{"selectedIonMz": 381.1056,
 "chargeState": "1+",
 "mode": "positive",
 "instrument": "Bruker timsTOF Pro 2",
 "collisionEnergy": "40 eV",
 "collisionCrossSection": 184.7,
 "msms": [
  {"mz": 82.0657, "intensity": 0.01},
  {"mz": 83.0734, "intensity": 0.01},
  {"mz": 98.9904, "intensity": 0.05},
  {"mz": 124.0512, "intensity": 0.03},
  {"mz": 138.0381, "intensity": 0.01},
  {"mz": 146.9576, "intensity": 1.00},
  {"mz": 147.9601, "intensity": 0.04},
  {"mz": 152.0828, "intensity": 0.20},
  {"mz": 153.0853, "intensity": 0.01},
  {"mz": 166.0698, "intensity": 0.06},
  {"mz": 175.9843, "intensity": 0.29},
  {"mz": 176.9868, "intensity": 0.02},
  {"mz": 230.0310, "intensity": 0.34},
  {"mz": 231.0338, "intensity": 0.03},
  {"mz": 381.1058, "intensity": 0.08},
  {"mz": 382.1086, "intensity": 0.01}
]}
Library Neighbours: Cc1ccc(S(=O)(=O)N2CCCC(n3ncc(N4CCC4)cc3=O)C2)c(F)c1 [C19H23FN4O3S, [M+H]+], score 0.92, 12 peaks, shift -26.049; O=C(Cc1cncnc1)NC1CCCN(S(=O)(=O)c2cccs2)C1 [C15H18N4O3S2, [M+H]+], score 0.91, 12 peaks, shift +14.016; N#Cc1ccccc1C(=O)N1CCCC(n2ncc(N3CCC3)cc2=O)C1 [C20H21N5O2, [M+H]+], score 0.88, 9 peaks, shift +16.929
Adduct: [M+H]+
Formula: C16H20N4O3S2
Precursor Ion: C16H21N4O3S2+
Fragments: 230.0310 C9H12NO2S2+, 175.9843 C5H6NO2S2+, 146.9576 C4H3O2S2+
Smiles: O=c1cc(N2CCC2)cnn1C1CCCN(S(=O)(=O)c2cccs2)C1
